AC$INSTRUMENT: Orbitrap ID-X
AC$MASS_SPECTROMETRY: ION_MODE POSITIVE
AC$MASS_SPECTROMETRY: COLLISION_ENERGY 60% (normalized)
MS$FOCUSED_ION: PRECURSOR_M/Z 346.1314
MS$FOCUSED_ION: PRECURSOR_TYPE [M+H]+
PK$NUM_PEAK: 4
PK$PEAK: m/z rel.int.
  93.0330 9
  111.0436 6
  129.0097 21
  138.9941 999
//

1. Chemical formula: C18H20ClN3O2
2. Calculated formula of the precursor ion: C18H21ClN3O2+
3. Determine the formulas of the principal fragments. 138.9941 C7H4ClO+
4. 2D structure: O=C(c1ccccc1Cl)N1CCCC(Cc2nc(C3CC3)no2)C1
